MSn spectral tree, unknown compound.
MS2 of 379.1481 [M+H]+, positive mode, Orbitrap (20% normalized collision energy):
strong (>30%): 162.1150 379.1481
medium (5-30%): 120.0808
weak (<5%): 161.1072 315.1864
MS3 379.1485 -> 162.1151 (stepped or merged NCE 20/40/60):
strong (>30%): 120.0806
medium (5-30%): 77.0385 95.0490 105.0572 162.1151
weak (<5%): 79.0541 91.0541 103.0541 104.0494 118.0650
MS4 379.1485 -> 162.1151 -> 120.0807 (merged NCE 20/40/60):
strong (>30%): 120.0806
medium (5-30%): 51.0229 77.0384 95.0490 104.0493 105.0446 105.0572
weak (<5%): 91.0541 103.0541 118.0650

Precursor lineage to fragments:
C19H24FN2O3S+ -(C9H10FO3S)-> C10H14N2+ -(C2H4N)-> C8H10N+
- Which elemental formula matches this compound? C19H23FN2O3S
- Annotation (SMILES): O=S(=O)(CCCOc1ccc(F)cc1)N1CCN(c2ccccc2)CC1
